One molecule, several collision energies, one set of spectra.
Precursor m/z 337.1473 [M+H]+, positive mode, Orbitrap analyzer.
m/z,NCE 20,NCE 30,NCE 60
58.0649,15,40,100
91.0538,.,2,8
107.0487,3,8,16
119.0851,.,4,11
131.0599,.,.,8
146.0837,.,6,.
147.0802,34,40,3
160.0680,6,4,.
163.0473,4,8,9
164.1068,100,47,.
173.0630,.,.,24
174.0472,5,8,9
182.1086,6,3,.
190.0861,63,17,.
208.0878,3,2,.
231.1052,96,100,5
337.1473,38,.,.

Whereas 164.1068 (C10H14NO+) is the most intense fragment under gentle conditions, 58.0649 (C3H8N+) prevails under harsh ones.
FRAGMENTS: 231.1052 C9H13F2N4O+, 190.0861 C11H12NO2+, 173.0630 C6H7F2N4+, 164.1068 C10H14NO+, 147.0802 C10H11O+, 119.0851 C9H11+, 107.0487 C7H7O+, 58.0649 C3H8N+
FORMULA: C16H18F2N4O2
SMILES: CC1COc2ccccc2CN1C(=O)Nc1ccn(CC(F)F)n1
